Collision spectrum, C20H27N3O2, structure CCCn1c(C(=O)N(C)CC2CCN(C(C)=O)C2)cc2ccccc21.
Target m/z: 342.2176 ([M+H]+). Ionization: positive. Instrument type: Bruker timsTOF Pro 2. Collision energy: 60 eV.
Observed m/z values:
82.0654:18[C5H8N+] 89.0390:33 91.0545:17 116.0508:44[C8H6N+] 117.0577:100[C8H7N+] 130.0658:80[C9H8N+] 143.0734:58[C10H9N+] 144.0451:70[C9H6NO+] 158.0968:26[C11H12N+] 167.0738:20[C12H9N+] 168.0816:44[C12H10N+] 186.0923:27[C12H12NO+]
